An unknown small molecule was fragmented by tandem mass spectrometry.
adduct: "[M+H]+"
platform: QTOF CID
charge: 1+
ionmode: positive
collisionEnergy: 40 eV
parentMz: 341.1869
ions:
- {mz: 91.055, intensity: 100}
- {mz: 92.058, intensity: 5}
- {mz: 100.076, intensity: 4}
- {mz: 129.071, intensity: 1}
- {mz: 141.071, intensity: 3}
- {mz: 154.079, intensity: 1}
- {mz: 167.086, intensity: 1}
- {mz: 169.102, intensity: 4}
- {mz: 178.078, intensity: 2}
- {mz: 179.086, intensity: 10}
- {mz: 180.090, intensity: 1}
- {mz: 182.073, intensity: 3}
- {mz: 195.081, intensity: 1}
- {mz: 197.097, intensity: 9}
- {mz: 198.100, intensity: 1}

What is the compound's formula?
C20H24N2O3
Structure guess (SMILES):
C1(OC)CC(C(N)=O)N(Cc2ccccc2OCc2ccccc2)C1
